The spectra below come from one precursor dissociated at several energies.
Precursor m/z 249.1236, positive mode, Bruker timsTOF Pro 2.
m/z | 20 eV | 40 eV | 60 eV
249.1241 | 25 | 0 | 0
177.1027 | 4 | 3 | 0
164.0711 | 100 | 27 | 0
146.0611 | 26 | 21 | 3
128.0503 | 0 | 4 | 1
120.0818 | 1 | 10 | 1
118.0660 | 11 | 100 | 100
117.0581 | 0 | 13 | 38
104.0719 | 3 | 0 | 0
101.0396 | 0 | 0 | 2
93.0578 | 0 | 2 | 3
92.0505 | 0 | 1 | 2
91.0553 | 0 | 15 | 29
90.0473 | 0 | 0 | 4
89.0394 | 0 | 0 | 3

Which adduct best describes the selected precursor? [M+H]+. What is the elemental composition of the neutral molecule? C13H16N2O3. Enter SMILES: CC(C(=O)O)N(C)C(=O)C1CC1c1cccnc1. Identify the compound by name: 2-{N-methyl-1-[2-(pyridin-3-yl)cyclopropyl]formamido}propanoic acid.
